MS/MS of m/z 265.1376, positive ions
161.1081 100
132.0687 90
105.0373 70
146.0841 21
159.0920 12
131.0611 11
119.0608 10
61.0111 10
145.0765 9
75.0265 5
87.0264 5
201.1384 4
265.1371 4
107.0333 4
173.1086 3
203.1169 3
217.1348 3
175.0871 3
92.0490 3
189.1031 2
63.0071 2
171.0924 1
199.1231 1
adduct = [M+H]+
formula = C14H20N2OS
name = 1-(methylsulfanyl)-3-(2-propyl-1H-1,3-benzodiazol-1-yl)propan-2-ol
smiles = CCCc1nc2ccccc2n1CC(O)CSC
instrument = Bruker timsTOF Pro 2
collision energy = 40 eV
ccs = 161.9
